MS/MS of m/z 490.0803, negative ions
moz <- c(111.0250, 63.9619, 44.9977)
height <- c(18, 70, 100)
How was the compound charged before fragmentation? [M+HCOO]-
neutral_monoisotopic_mass: 445.0818
Formula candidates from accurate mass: C22H20FNO4S2 (+0.7 ppm), C22H18ClF2N3OS (-1.4 ppm), C24H16ClN3O4 (-1.9 ppm); 152 CHNOPSFCl formulas within 5 ppm
What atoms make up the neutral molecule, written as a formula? C22H20FNO4S2
functional_groups: amide, sulfone, benzene ring, thiophene, aryl fluoride
Predicted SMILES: O=C(c1cccc(Oc2ccc(F)cc2)c1)N1CCC(c2cccs2)S(=O)(=O)CC1
Which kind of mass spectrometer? Orbitrap ID-X
Energy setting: NCE 60
